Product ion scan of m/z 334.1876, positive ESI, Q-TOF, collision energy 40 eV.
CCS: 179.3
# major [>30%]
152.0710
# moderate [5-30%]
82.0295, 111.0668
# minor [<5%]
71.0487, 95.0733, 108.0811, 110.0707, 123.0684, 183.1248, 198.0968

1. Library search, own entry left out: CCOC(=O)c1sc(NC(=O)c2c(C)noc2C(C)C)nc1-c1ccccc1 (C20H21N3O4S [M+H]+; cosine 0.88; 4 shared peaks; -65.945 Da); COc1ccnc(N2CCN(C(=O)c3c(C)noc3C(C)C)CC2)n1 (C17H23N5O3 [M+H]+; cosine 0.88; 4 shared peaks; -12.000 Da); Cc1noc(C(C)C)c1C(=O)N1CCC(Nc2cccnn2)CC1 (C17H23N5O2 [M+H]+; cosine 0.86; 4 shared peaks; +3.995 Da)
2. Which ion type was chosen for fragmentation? [M+H]+
3. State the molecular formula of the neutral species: C16H23N5O3
4. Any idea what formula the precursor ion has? C16H24N5O3+
5. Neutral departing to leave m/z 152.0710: C8H14N4O
6. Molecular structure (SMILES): c1(C(=O)N2CC(OC)C(c3cn(C)nn3)C2)c(C)noc1C(C)C
